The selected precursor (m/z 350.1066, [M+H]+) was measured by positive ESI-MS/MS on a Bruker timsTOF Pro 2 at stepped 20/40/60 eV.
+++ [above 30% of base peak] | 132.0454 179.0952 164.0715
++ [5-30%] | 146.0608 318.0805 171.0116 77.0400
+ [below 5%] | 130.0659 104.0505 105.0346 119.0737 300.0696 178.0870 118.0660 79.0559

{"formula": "C17H19NO5S", "fragments": "318.0805 C16H16NO4S+, 179.0952 C10H13NO2+, 164.0715 C9H10NO2+, 146.0608 C9H8NO+, 132.0454 C8H6NO+", "neutral_losses": "CH4O (methanol) to 318.0805", "groups": "ester, methoxy, aniline nitrogen, sulfonamide, benzene ring", "smiles": "CCN(c1ccccc1C(=O)OC)S(=O)(=O)c1ccccc1OC"}
